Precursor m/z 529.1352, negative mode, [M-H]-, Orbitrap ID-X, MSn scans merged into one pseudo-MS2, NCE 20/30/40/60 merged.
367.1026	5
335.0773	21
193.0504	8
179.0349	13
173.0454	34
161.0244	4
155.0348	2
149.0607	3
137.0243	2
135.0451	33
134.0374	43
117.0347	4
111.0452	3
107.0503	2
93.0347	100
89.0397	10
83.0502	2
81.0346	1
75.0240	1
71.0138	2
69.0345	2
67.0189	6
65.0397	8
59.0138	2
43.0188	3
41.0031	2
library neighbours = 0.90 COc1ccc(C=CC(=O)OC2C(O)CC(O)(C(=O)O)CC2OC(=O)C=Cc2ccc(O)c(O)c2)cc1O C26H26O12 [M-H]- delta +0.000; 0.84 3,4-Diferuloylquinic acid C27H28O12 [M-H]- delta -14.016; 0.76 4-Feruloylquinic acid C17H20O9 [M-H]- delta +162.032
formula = C26H26O12
fragments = 335.0773 C16H15O8-, 173.0454 C7H9O5-, 135.0451 C8H7O2-, 134.0374 C8H6O2-, 93.0347 C6H5O-
class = Organic oxygen compounds > Organooxygen compounds
smiles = COc1cc(C=CC(=O)OC2CC(O)(C(=O)O)CC(O)C2OC(=O)C=Cc2ccc(O)c(O)c2)ccc1O
name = 4-Caffeoyl-5-feruloylquinic acid
main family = Rubiaceae
